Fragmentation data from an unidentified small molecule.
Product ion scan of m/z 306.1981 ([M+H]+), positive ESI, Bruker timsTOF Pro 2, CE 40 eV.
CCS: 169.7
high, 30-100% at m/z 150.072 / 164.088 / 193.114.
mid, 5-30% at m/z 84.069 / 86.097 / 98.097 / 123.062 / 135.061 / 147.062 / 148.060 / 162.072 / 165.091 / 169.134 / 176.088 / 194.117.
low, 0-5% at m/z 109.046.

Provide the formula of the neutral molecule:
C17H24FN3O
2D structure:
O=C(CN1CCNCC1c1cccc(F)c1)N1CCCCC1
